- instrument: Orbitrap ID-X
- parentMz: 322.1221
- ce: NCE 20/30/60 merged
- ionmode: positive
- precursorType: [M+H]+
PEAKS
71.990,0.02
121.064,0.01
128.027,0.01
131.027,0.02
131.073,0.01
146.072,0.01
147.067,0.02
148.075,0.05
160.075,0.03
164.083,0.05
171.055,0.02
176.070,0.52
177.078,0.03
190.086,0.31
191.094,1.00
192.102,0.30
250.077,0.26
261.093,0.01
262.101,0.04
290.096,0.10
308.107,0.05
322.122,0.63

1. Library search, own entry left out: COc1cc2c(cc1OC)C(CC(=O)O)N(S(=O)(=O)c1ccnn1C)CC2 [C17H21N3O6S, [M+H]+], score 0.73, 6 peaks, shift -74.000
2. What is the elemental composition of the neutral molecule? C15H19N3O3S
3. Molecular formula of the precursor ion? C15H20N3O3S+
4. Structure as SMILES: COCc1nsc(N2CCc3cc(OC)c(OC)cc3C2)n1
